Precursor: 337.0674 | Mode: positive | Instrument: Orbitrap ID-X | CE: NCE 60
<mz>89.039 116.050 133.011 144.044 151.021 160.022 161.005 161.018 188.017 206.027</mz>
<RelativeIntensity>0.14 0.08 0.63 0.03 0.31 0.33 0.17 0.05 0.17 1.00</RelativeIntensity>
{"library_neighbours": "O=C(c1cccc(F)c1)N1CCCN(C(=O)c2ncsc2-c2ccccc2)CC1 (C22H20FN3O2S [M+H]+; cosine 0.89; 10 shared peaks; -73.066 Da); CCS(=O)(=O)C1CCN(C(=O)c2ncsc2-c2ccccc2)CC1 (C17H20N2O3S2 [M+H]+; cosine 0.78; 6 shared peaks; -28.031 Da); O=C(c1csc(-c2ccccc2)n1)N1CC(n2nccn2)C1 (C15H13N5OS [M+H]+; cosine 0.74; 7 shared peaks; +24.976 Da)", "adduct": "[M+H]+", "formula": "C15H16N2O3S2", "smiles": "CS(=O)(=O)C1CCN(C(=O)c2ncsc2-c2ccccc2)C1"}
